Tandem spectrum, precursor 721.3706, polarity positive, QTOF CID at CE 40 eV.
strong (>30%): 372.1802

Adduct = [2M+Na]+
Formula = C20H23N5O
